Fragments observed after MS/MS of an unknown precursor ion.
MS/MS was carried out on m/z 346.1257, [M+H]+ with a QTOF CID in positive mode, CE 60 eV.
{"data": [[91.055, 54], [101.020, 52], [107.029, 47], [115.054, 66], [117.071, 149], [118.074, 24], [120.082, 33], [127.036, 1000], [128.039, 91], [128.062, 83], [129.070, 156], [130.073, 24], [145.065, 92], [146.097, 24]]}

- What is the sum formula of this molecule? C19H17F2NO3
- Canonical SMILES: O=C(O)C1CN(C(=O)Cc2c(F)cccc2F)CC1c1ccccc1
